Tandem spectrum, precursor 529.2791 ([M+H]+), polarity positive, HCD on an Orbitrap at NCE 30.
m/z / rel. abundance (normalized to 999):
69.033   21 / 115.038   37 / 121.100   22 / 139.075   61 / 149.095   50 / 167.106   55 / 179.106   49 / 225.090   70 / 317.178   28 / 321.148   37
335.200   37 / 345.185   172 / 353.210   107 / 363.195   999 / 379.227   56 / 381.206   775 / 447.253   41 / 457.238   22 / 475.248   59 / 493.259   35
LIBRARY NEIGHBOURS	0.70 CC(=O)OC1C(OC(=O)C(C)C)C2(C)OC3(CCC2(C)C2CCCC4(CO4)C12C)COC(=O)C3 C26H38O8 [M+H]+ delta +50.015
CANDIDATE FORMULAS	C16H34F6N10O3 (-0.2 ppm), C30H40O8 (-0.9 ppm), C29H44ClF2O2P (-3.3 ppm); 123 CHNOPSFCl formulas within 5 ppm
FORMULA	C30H40O8
PRECURSOR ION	C30H41O8+
CLASS	Steroids and steroid derivatives
GROUPS	carboxylic acid; ketone; alcohol; steroid-type tetracycle
SMILES	CC(CC(=O)CC(C)C1CC(=O)C2(C)C3=C(C(=O)C(O)C12C)C1(C)CCC(=O)C(C)(C)C1CC3=O)C(=O)O
NAME	Deacetyl ganoderic acid F
